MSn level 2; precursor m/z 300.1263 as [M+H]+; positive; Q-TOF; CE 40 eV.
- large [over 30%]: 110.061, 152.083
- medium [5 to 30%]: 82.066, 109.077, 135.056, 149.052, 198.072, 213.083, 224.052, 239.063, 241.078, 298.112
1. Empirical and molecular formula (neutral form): C15H14FN5O
2. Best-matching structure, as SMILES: c1c(O)nc(N)nc1C1CCN(c2cccc(F)c2C#N)C1
